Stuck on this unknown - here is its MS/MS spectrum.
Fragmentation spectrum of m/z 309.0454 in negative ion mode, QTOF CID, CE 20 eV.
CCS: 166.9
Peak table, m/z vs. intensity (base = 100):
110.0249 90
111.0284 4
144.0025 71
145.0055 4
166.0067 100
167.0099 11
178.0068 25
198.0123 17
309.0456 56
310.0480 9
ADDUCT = [M-H]-
FORMULA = C14H12ClFN2O3
GROUPS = amide, benzene ring, furan, aryl fluoride, aryl chloride
SMILES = O=C(CCNC(=O)c1ccco1)Nc1cccc(Cl)c1F
